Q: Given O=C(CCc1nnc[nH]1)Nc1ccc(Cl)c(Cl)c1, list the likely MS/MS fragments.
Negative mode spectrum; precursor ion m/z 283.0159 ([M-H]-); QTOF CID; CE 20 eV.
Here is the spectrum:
**Medium (5-30%)** 94.041
**Large (above 30% of base peak)** 159.972,122.036,283.015
